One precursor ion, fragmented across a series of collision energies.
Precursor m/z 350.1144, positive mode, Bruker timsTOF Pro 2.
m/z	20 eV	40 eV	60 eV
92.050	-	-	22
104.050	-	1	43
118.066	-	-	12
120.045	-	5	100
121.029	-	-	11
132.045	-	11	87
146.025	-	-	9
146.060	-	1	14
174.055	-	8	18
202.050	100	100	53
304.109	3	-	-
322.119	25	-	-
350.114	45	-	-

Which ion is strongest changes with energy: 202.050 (C11H8NO3+) at the low end, 120.045 (C7H6NO+) at the high end.
Adduct	[M+H]+
Fragments	322.119 C18H16N3O3+; 202.050 C11H8NO3+; 174.055 C10H8NO2+; 146.060 C9H8NO+; 132.045 C8H6NO+; 120.045 C7H6NO+; 118.066 C8H8N+; 104.050 C7H6N+
Formula	C19H15N3O4
Name	1-[4-(3-oxo-1,2,3,4-tetrahydroquinoxaline-1-carbonyl)phenyl]pyrrolidine-2,5-dione
Smiles	O=C1CN(C(=O)c2ccc(N3C(=O)CCC3=O)cc2)c2ccccc2N1
